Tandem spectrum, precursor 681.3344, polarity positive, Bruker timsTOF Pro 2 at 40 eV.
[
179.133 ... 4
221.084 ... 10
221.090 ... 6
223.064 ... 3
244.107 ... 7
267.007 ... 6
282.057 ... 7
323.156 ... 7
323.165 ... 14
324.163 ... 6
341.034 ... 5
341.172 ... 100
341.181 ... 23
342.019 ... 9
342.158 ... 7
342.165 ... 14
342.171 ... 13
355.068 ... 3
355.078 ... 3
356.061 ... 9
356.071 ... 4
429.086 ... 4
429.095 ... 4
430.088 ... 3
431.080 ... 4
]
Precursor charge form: [2M+H]+
Deduce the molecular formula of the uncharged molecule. C17H20N6O2
